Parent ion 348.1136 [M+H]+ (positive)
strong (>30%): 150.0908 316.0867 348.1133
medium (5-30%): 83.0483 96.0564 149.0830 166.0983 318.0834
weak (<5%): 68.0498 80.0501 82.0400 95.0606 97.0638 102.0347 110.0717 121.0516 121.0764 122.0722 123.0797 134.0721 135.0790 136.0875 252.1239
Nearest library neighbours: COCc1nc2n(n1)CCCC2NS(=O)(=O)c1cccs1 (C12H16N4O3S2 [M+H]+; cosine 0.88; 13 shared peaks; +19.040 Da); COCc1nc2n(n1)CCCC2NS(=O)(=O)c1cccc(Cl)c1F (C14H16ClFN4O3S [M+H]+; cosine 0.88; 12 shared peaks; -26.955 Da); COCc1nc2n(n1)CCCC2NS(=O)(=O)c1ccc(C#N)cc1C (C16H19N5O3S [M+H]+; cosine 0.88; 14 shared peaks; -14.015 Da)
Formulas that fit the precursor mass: C17H18ClF4N (-0.2 ppm), C14H22ClN3O3S (-2.1 ppm), C15H17N5O3S (+3.2 ppm), C13H19FN3O5P (+4.9 ppm); 81 CHNOPSFCl formulas within 10 ppm
Top-ranked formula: C15H17N5O3S
Note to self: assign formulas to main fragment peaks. 316.0867 C14H14N5O2S+, 166.0983 C8H12N3O+, 149.0830 C7H9N4+, 136.0875 C7H10N3+, 96.0564 C4H6N3+
Functional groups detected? methoxy; nitrile; sulfonamide; benzene ring
SMILES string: c1cc(C#N)ccc1S(=O)(=O)NC1CCCn2nc(COC)nc21
Instrument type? Bruker timsTOF Pro 2
CE: 20/40/60 eV combined
Collision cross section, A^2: 183.3
